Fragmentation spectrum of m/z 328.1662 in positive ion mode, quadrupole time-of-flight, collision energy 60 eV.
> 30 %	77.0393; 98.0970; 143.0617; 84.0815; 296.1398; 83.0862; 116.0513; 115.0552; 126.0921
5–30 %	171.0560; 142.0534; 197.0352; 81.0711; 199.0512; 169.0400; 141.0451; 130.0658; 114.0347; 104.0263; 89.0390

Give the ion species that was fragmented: [M+H]+
Dominant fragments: 296.1398 C17H18N3O2+; 171.0560 C10H7N2O+; 143.0617 C9H7N2+; 126.0921 C7H12NO+; 98.0970 C6H12N+; 84.0815 C5H10N+; 83.0862 C6H11+; 77.0393 C6H5+
Which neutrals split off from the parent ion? CH4O (methanol) to 296.1398
Formula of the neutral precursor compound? C18H21N3O3
Unsaturation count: 10
Molecular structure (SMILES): COC(=O)c1cc(C(=O)N2CCCC(C)C2)n(-c2ccccc2)n1
Assigned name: methyl 5-(3-methylpiperidine-1-carbonyl)-1-phenyl-1H-pyrazole-3-carboxylate
